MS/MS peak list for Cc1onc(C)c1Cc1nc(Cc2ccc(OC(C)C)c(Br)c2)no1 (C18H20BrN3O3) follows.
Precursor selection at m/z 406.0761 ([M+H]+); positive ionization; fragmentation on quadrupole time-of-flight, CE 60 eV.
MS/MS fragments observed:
184.9604;1000 <C7H6BrO+>
148.0637;169
110.0611;180 <C6H8NO+>
106.0419;39
105.0343;77
78.0478;53
77.0395;122 <C6H5+>
68.0508;107 <C4H6N+>
Ion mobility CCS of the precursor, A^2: 181.1
